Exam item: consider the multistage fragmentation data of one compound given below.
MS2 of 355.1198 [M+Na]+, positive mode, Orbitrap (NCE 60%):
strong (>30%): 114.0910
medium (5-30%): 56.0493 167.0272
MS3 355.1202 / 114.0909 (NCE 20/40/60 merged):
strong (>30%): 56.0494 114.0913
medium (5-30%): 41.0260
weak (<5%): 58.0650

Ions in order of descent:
C16H20N4NaO2S+, minus C10H8N3NaOS gives C6H12NO+
What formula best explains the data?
C16H20N4O2S
Identify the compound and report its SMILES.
Cc1cccn2c(=O)nc(SCC(=O)NC3CCCCC3)nc12
